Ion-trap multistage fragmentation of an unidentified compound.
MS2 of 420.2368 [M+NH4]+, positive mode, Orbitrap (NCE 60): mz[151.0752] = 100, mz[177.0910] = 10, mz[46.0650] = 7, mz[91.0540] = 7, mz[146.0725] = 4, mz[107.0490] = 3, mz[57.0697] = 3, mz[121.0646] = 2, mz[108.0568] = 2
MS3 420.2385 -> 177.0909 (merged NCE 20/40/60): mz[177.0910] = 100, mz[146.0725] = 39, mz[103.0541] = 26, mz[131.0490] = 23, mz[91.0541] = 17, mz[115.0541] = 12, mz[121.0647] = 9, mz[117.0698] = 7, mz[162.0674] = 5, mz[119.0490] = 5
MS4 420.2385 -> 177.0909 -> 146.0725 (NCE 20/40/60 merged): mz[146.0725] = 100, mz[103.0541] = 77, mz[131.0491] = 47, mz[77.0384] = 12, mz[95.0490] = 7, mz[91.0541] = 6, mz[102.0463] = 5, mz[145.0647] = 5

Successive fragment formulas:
C23H34NO6+ -(C12H21NO4)-> C11H13O2+ -(CH3O)-> C10H10O+
formula	C23H30O6
smiles	COc1ccc(CCC(O)c2cccc(OCC(=O)OC(C)(C)C)c2)cc1OC
